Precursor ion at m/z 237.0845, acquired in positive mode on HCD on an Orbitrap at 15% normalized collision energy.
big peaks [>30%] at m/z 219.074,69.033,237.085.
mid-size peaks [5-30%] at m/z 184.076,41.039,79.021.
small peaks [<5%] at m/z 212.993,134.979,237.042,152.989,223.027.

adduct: [M+H]+
neutral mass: 236.0773
candidate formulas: C9H11F3N2O2 (-0.2 ppm), C7H16N4OS2 (+2.8 ppm), C12H13FN2S (-4.8 ppm); 8 CHNOPSFCl formulas within 5 ppm
formula: C9H11F3N2O2
neutral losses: H2O (water) to 219.074
smiles: C(F)(F)(F)c1cc(C)n(CC(C)C(=O)O)n1
